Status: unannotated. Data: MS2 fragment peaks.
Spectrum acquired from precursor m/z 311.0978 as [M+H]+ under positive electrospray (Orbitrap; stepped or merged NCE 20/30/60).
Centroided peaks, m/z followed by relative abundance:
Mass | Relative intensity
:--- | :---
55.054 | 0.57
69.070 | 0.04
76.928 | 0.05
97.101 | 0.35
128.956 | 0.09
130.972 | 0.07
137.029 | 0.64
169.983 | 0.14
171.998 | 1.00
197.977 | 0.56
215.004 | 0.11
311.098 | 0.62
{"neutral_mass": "310.0907", "precursor_ion": "C15H20ClN2OS+", "fragments": "215.004 C8H8ClN2OS+; 197.977 C8H5ClNOS+; 171.998 C7H7ClNS+; 169.983 C7H5ClNS+; 137.029 C7H7NS+; 97.101 C7H13+; 69.070 C5H9+; 55.054 C4H7+", "formula": "C15H19ClN2OS", "rdbe": "7", "groups": "amide, thiophene, aryl chloride", "name": "2-chloro-N-cycloheptyl-4-methyl-4H-thieno[3,2-b]pyrrole-5-carboxamide", "smiles": "Cn1c(C(=O)NC2CCCCCC2)cc2sc(Cl)cc21"}
